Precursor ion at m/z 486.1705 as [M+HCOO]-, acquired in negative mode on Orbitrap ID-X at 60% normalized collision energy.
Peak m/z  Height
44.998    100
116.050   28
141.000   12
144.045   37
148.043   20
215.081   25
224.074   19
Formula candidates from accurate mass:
C23H27N3O4S (+0.2 ppm), C20H31ClF3NO2S (+1.6 ppm), C23H25ClFN5O (-2.0 ppm), C16H29F6N3S2 (+3.6 ppm), C17H29ClF5NO4 (+4.0 ppm); 90 CHNOPSFCl formulas within 5 ppm
Which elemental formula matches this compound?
C23H27N3O4S
Precursor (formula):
C24H28N3O6S-
Contained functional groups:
amide; sulfonamide; benzene ring; piperidine
Proposed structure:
CCNC(=O)C1Cc2ccccc2N1C(=O)c1ccc(S(=O)(=O)N2CCCCC2)cc1
